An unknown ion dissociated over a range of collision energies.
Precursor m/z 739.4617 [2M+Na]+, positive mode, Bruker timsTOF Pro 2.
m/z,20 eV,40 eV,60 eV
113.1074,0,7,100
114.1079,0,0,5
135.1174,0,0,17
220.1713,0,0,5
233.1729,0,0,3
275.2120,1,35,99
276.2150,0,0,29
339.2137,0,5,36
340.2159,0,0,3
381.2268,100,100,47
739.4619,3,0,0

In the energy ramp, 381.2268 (C20H30N4NaO2+) starts as the base peak and 113.1074 (C6H13N2+) ends as it.
What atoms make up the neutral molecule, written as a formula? C20H30N4O2. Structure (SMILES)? N1(Cc2noc(C)n2)CCCN(C(=O)C2C3CC4CC(C3)CC2C4)CC1.
